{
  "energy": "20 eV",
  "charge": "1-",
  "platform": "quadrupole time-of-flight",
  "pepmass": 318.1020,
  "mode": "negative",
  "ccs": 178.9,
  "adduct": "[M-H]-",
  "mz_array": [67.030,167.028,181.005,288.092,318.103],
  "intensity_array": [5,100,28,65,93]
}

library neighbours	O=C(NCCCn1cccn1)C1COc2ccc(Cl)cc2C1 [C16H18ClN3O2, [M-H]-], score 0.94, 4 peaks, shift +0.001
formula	C16H18ClN3O2
precursor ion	C16H17ClN3O2-
name	6-chloro-N-[3-(1H-imidazol-1-yl)propyl]-3,4-dihydro-2H-1-benzopyran-3-carboxamide
smiles	O=C(NCCCn1ccnc1)C1COc2ccc(Cl)cc2C1
